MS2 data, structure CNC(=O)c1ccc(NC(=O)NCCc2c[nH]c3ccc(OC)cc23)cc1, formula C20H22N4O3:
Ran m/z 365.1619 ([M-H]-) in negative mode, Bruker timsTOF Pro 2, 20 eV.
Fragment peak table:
92.051:3 149.072:49 174.080:7 175.051:5 189.103:100 215.082:16 365.162:25
CCS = 184.3
